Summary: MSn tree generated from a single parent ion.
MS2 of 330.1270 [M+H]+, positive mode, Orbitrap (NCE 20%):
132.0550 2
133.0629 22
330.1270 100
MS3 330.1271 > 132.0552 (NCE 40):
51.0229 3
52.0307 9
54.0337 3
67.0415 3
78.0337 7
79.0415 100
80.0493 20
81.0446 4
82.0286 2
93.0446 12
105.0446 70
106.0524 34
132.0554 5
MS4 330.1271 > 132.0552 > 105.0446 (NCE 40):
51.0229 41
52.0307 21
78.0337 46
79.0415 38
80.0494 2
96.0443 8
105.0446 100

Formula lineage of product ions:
C17H20N3O2S+ -(C10H14O2S)-> C7H6N3+ -(CHN)-> C6H5N2+
Q: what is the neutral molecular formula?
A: C17H19N3O2S
Q: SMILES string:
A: Cc1cc(C)c(C)c(S(=O)(=O)Nc2ccn3nccc3c2)c1C
